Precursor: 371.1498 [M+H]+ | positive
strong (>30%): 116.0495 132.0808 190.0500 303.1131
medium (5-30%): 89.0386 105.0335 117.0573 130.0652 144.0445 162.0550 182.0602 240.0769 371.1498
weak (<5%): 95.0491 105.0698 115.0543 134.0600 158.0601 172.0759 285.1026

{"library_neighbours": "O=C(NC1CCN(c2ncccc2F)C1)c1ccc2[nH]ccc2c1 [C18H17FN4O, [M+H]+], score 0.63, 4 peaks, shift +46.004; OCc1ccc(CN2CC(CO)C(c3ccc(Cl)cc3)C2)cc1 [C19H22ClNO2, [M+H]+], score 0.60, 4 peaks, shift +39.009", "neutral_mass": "370.1430", "formula": "C22H18N4O2", "fragments": "303.1131 C19H15N2O2+, 132.0808 C9H10N+, 116.0495 C8H6N+", "smiles": "O=C(c1coc(-c2ccccc2)n1)N1CC(n2cccn2)Cc2ccccc21", "instrument": "Orbitrap ID-X", "collision_energy": "NCE 20/30/60 merged"}
